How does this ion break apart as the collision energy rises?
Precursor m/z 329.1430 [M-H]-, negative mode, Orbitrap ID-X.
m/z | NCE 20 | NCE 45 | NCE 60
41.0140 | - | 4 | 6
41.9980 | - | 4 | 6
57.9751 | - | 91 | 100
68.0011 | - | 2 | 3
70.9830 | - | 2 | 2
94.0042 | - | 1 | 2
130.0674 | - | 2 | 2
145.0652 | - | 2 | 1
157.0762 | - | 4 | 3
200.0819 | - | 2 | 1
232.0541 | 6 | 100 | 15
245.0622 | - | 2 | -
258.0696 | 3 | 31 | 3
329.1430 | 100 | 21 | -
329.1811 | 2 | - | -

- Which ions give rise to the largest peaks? 258.0696 C13H12N3OS-; 232.0541 C11H10N3OS-
- Identify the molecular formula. C17H22N4OS
- Molecular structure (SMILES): Cc1ccccc1Cc1n[nH]c(SCCN2CCCC2)nc1=O
